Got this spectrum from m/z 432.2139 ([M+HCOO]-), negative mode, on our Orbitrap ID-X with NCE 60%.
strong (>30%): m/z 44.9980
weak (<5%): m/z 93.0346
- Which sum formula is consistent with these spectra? C21H29N3O4
- Unsaturation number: 9
- SMILES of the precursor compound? CC1(C)C(=O)NCCN1C(=O)C1CCCN(C(=O)CCOc2ccccc2)C1
